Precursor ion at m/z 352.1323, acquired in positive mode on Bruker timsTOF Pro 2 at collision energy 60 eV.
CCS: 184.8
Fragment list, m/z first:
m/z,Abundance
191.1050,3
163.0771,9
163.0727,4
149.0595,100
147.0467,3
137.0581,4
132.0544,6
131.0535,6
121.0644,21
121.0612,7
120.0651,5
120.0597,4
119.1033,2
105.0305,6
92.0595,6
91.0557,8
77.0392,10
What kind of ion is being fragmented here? [M+Na]+. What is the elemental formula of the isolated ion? C19H20FNNaO3+. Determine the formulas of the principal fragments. 149.0595 C9H9O2+, 132.0544 C7H9NaO+, 121.0644 C8H9O+, 105.0305 C5H6NaO+. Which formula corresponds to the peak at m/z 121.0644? C8H9O+. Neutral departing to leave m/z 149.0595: C10H11FNNaO. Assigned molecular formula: C19H20FNO3. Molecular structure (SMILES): C1COc2ccc(C(NC(=O)c3ccccc3F)C(C)C)cc2O1.
